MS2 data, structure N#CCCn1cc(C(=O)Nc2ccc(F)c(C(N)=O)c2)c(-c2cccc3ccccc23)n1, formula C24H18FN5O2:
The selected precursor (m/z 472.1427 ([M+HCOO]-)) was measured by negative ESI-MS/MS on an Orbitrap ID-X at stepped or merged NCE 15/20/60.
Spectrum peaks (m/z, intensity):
41.9984;8
153.0470;6
193.0770;100
373.1104;45
426.1370;56
